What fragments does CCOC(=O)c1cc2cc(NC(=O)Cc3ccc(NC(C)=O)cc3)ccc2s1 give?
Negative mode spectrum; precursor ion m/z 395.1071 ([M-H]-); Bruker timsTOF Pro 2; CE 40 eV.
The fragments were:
MZ	relative abundance
131.036	0.03
147.015	0.06
148.077	1.00
174.003	0.04
174.056	0.09
220.043	0.03
